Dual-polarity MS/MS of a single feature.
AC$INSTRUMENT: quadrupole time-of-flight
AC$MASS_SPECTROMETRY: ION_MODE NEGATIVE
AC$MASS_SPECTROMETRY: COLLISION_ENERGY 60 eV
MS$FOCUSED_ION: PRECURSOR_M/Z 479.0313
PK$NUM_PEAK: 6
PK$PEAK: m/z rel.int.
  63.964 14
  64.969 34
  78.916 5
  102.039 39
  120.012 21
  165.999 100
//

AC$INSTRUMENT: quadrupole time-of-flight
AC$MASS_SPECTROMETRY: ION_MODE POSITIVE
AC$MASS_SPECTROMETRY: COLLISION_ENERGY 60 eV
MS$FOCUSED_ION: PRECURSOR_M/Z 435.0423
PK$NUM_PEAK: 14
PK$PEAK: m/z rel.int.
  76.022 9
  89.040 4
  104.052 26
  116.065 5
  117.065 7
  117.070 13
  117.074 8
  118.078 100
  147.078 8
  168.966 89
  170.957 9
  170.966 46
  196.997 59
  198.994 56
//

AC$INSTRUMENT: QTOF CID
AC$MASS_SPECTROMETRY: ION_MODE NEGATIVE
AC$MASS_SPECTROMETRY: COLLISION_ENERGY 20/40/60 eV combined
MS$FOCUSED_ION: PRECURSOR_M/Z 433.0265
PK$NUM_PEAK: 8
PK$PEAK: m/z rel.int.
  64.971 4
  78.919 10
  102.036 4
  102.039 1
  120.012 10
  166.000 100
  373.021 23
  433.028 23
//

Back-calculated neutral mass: 434.0331 from 479.0313 as [M+HCOO]-, 434.0350 from 435.0423 as [M+H]+, 434.0338 from 433.0265 as [M-H]-.
1. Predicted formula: C16H23BrN2O3S2
2. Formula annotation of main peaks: from the [M+HCOO]- precursor, 165.999 C4H8NO2S2-; 120.012 C3H6NO2S-; 102.039 C4H8NS-; 64.969 HO2S-; 63.964 O2S-
3. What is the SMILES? CC(C)(C(=O)NCCS(=O)(=O)N1CCSCC1)c1cccc(Br)c1
